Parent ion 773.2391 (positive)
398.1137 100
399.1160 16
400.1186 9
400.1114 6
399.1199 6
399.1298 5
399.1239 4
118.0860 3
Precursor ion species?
[2M+Na]+
What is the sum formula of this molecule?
C18H21N3O4S
Which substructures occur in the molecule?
amide; phenol; aniline nitrogen; sulfonamide; benzene ring; piperazine
2D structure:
c1cccc(O)c1N1CCN(C(=O)c2cccc(NS(C)(=O)=O)c2)CC1
Instrument:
Bruker timsTOF Pro 2
CE:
40 eV
CCS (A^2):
280.7
